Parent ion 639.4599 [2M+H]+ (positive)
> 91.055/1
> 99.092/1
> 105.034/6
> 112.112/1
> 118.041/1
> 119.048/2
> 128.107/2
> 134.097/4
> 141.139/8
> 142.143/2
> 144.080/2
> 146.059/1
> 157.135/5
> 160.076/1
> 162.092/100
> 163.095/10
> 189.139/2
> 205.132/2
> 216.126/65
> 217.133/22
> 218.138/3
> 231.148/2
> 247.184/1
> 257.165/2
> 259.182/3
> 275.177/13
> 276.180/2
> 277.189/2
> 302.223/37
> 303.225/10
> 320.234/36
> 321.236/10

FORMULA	C18H29N3O2
FRAGMENTS	320.234 C18H30N3O2+, 302.223 C18H28N3O+, 275.177 C16H23N2O2+, 162.092 C10H12NO+, 157.135 C8H17N2O+, 141.139 C8H17N2+, 134.097 C9H12N+, 105.034 C7H5O+
SMILES	CN(C)Cc1ccc(C(=O)N2CCN(CC(C)(C)O)CC2)cc1
INSTRUMENT	Bruker timsTOF Pro 2
COLLISION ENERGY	60 eV
CCS	274.7
